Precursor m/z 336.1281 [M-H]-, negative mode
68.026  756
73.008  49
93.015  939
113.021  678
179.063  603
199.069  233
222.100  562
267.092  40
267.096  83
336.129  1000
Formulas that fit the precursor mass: C15H17F2N5O2 (+1.0 ppm), C17H23NO4S (+1.8 ppm), C17H24ClN3S (-7.6 ppm), C11H23ClF3N3O3 (-7.8 ppm), C21H15N5 (+7.8 ppm); 51 CHNOPSFCl formulas within 10 ppm. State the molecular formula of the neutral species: C15H17F2N5O2. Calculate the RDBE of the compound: 9. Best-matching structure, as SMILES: O=C(CCCn1cncn1)NCCNC(=O)c1ccc(F)cc1F. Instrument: Bruker timsTOF Pro 2. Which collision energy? 20/40/60 eV combined. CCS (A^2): 174.9.
